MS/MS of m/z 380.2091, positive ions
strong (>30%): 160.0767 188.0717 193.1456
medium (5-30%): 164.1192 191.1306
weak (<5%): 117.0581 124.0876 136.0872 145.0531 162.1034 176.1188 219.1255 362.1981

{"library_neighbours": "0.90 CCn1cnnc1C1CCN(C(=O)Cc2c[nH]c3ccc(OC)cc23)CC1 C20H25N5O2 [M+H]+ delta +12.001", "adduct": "[M+H]+", "formula": "C21H25N5O2", "precursor_ion": "C21H26N5O2+", "fragments": "193.1456 C10H17N4+, 191.1306 C10H15N4+, 188.0717 C11H10NO2+, 164.1192 C9H14N3+, 162.1034 C9H12N3+, 160.0767 C10H10NO+", "rdbe": "12", "groups": "amide; methoxy; benzene ring; indole; piperidine", "smiles": "COc1ccc2[nH]cc(CC(=O)N3CCCC(c4n[nH]c(C5CC5)n4)C3)c2c1", "instrument": "Bruker timsTOF Pro 2", "collision_energy": "40 eV", "ccs": "180.8"}
